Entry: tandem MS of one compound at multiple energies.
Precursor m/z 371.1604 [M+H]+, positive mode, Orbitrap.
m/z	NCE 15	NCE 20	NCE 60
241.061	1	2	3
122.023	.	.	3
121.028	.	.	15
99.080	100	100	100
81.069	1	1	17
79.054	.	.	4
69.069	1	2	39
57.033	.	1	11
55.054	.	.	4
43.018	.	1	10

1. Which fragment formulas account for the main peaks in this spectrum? 121.028 C7H5O2+; 99.080 C6H11O+; 81.069 C6H9+; 69.069 C5H9+; 57.033 C3H5O+; 43.018 C2H3O+
2. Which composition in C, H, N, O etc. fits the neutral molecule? C20H22N2O5
3. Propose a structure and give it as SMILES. n1ccc(C(=O)Nc2ccc(C(=O)OC)cc2)cc1OCC1CCOCC1
